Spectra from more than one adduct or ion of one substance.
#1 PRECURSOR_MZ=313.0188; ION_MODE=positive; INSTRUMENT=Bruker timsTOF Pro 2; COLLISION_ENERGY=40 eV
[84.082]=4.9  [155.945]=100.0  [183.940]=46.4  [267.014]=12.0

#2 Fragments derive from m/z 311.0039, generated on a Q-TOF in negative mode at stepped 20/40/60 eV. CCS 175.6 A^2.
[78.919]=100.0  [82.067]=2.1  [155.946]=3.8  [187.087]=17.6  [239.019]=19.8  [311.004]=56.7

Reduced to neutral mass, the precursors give 312.0115 from 313.0188 as [M+H]+, 312.0112 from 311.0039 as [M-H]-.
1. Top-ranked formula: C12H13BrN2O3
2. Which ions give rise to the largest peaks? from the [M+H]+ precursor, 267.014 C11H12BrN2O+, 183.940 C6H3BrNO+, 155.945 C5H3BrN+, 84.082 C5H10N+
3. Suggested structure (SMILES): C1CCN(C(=O)c2ccc(Br)cn2)C(C(=O)O)C1
